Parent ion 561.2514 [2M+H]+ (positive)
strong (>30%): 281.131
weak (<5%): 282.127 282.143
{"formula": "C14H17FN2O3", "precursor_ion": "C28H35F2N4O6+", "instrument": "Bruker timsTOF Pro 2", "collision_energy": "20 eV", "ccs": "225.8"}
